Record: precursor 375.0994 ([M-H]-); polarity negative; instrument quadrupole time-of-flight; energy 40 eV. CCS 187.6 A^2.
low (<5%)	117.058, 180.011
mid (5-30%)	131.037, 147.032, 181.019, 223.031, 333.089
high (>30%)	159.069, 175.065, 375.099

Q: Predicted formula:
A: C16H19F3N2O3S
Q: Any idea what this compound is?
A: 7-{[4-(trifluoromethyl)piperidin-1-yl]sulfonyl}-2,3,4,5-tetrahydro-1H-1-benzazepin-2-one
Q: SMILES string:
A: O=C1CCCc2cc(S(=O)(=O)N3CCC(C(F)(F)F)CC3)ccc2N1
